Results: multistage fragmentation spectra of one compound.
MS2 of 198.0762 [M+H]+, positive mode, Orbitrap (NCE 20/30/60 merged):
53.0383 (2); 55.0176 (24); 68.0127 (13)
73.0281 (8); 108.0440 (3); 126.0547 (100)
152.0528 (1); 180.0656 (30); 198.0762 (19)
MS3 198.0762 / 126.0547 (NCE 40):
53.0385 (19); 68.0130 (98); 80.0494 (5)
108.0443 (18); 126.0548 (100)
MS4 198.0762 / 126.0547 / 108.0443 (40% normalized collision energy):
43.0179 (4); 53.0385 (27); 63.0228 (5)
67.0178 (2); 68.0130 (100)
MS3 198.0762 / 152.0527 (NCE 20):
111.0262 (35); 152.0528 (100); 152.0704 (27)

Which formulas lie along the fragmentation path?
C9H12NO4+, minus C3H4O2 gives C6H8NO2+, minus H2O gives C6H6NO+
Q: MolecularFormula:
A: C9H11NO4
Q: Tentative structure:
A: C(CC(=O)O)n1c(C)cc(O)cc1=O
